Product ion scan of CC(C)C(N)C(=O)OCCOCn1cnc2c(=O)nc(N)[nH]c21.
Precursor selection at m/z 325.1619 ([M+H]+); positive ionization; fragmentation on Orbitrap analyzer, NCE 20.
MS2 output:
72.081 Th, 62
84.081 Th, 33
146.118 Th, 163
152.057 Th, 999
156.102 Th, 64
174.113 Th, 44
325.163 Th, 28
